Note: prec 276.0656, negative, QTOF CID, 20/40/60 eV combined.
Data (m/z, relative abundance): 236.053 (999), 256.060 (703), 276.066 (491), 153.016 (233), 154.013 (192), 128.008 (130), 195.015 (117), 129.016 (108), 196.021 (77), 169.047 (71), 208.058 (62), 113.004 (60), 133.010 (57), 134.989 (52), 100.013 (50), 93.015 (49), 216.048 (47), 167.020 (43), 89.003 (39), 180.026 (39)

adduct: [M-H]-
precursor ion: C12H10F4NO2-
formula: C12H11F4NO2
rdbe: 6
groups: amide; phenol; benzene ring; aryl fluoride
smiles: O=C(c1c(O)cc(F)cc1F)N(CC(F)F)C1CC1
